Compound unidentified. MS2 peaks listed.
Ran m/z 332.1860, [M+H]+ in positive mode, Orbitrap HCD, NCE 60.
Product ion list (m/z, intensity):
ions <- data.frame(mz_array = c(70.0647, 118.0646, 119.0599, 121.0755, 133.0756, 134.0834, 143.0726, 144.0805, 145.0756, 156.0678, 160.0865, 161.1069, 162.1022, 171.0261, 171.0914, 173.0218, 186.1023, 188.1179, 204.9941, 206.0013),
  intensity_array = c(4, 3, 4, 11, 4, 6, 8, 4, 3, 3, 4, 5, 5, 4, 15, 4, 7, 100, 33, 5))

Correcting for [M+H]+, the parent compound comes out at 332.1860 - 1.0073 = 331.1787 Da.
14 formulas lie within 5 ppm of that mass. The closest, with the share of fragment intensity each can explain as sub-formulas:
C10H27FN5O4P +0.8 ppm, 49%
C12H25N7O2S -1.0 ppm, 18%
C20H21N5 -2.9 ppm, 80%
C14H26ClN5O2 +3.7 ppm, 11%
C13H26N5O3P +4.2 ppm, 20%
Result: C20H21N5 explains the most MS/MS signal at -2.9 ppm, RDBE 13.
Main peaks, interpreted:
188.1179 C11H14N3+, loss of C9H8N2
186.1023 C11H12N3+, loss of C9H10N2
171.0914 C11H11N2+, loss of C9H11N3
162.1022 C9H12N3+, loss of C11H10N2
161.1069 C10H13N2+, loss of C10H9N3
134.0834 C8H10N2+, loss of C12H12N3
133.0756 C8H9N2+, loss of C12H13N3
121.0755 C7H9N2+, loss of C13H13N3
119.0599 C7H7N2+, loss of C13H15N3
Everything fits c1ccc2c(N3CCN(c4ccc(C5CC5)nn4)CC3)ccnc2c1, a C20H21N5 molecule.
